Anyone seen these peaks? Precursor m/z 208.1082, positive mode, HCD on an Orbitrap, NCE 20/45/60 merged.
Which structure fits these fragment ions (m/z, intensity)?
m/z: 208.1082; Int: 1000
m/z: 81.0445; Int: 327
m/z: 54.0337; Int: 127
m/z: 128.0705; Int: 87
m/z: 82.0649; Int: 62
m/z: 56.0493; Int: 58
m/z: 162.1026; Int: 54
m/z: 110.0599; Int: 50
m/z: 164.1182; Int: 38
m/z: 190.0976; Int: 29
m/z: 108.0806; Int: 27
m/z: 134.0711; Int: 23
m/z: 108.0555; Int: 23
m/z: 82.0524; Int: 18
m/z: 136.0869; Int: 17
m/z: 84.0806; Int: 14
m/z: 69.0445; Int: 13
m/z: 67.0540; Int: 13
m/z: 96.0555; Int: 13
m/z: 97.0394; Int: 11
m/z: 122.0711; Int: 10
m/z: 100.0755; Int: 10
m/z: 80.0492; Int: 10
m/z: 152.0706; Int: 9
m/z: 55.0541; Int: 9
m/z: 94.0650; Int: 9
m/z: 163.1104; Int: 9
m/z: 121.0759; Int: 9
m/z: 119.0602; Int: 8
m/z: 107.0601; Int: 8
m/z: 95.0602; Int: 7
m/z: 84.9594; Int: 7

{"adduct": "[M+H]+", "neutral_mass": "207.1008", "formula": "C10H13N3O2", "rdbe": "6", "smiles": "n1ccnc(N2CCCC(C(=O)O)C2)c1", "name": "1-(Pyrazin-2-yl)piperidine-3-carboxylic acid"}
